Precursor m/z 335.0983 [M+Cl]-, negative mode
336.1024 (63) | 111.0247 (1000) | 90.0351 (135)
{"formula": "C14H18F2N2O3", "fragments": "111.0247 C6H4FO-", "smiles": "c1cc(F)cc(OCCNC(=O)N2CC(F)CC2CO)c1", "instrument": "Bruker timsTOF Pro 2", "collision_energy": "stepped 20/40/60 eV", "ccs": "175.3"}
